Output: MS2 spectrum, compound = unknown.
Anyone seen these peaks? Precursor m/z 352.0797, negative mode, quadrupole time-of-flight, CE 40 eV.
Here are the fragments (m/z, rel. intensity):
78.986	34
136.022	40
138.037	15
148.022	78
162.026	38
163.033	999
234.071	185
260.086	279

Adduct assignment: [M-H]-. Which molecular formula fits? C15H19N3O3S2. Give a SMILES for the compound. Cc1ccc2nc(NC(=O)CN(C)C3CCS(=O)(=O)C3)sc2c1.
